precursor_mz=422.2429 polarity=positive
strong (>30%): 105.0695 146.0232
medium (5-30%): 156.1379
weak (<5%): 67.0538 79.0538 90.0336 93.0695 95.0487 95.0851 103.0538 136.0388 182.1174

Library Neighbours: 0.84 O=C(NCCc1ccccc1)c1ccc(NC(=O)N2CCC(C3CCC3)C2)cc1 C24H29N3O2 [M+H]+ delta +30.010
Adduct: [M+H]+
Formula: C25H31N3O3
Fragments: 156.1379 C9H18NO+; 146.0232 C8H4NO2+; 105.0695 C8H9+; 90.0336 C6H4N+; 79.0538 C6H7+
Smiles: O=C(NCCc1ccccc1)c1ccc(NC(=O)N2CCC(C3CCOCC3)C2)cc1
Instrument: Orbitrap ID-X
Collision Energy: NCE 60%
